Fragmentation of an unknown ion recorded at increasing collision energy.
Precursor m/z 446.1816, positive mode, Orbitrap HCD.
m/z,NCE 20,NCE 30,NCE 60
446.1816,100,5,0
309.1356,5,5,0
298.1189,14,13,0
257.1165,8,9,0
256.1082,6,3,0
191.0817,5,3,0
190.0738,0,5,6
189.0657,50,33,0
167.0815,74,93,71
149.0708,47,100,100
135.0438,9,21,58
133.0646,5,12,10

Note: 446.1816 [C24H24N5O4+] is the top peak at low CE, replaced by 149.0708 [C8H9N2O+] once the energy is high.
{"adduct": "[M+H]+", "fragments": "298.1189 C16H16N3O3+; 189.0657 C10H9N2O2+; 149.0708 C8H9N2O+; 135.0438 C8H7O2+", "formula": "C24H23N5O4", "smiles": "c1(OC)ccc(-c2nnc(COc3ccc(NC(=O)c4n[nH]c5c4CCCC5)cc3)o2)cc1"}
